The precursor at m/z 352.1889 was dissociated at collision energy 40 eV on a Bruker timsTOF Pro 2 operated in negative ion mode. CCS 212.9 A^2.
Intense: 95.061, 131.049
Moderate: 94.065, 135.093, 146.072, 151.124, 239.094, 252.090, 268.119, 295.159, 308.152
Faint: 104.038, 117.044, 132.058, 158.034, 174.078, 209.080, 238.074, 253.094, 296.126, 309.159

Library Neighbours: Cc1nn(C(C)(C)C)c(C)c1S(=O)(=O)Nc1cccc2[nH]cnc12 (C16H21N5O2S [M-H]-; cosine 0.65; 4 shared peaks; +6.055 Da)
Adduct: [M-H]-
Neutral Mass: 353.1964
Candidate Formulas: C18H23N7O (-0.7 ppm), C17H27N3O5 (+3.1 ppm), C12H28ClN7O3 (+5.6 ppm), C11H28N7O4P (+6.1 ppm), C17H30ClF2NO2 (+8.1 ppm); 33 CHNOPSFCl formulas within 10 ppm
Formula: C18H23N7O
Smiles: CCc1c(C(=O)Nc2cccc(-c3nnnn3C)c2)cnn1C(C)(C)C
Name: 1-tert-butyl-5-ethyl-N-[3-(1-methyl-1H-1,2,3,4-tetrazol-5-yl)phenyl]-1H-pyrazole-4-carboxamide
